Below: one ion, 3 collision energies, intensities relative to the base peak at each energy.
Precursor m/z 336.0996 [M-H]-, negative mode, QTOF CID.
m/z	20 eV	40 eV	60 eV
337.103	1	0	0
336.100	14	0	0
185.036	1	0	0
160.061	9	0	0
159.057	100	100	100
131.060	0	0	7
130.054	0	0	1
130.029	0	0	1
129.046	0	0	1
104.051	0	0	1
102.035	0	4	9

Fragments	159.057 C9H7N2O-
Formula	C18H15N3O4
Smiles	c1c(NC(=O)Cc2n[nH]c(=O)c3ccccc23)ccc2c1OCCO2
